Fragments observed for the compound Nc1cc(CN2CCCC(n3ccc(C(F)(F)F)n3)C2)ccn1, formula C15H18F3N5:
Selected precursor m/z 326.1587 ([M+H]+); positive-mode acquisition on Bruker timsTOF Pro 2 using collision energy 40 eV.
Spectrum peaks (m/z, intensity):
# Strong
80.0499 [C5H6N+] 95.0607 [C5H7N2+] 96.0812 [C6H10N+] 107.0607 [C6H7N2+] 190.1342 [C11H16N3+]
# Medium
78.0343 [C5H4N+] 109.0760 [C6H9N2+] 121.0765 [C7H9N2+] 136.0872 [C7H10N3+] 145.0765 [C9H9N2+] 147.0922 [C9H11N2+] 159.0918 [C10H11N2+] 162.1051 173.1075 [C11H13N2+]
# Weak
82.0653 [C5H8N+] 161.1075 [C10H13N2+]
